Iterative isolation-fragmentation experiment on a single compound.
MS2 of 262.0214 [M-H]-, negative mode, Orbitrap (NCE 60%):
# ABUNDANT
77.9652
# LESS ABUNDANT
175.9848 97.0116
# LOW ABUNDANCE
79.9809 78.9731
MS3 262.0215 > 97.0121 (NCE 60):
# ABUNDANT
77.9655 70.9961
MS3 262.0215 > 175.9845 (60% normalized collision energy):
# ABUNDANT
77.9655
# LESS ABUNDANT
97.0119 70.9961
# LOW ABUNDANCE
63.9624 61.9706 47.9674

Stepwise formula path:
C9H12NO4S2- -(C4H7NO4S)-> C5H5S-
C9H12NO4S2- -(C4H6O2)-> C5H6NO2S2-
1. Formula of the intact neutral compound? C9H13NO4S2
2. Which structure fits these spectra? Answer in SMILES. c1csc(S(=O)(=O)NC(C)CC(=O)O)c1C
